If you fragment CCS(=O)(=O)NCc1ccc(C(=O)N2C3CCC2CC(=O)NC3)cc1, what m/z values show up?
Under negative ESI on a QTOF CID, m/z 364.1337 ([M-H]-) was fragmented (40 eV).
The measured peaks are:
63.9629:88 64.9705:57 93.0021:404 149.0727:26 198.0581:40 241.0647:77 243.1146:999 245.1301:38 272.1407:548 318.0918:256 321.1285:126 322.1233:27 336.1025:146 364.1336:811
CCS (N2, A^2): 193.6
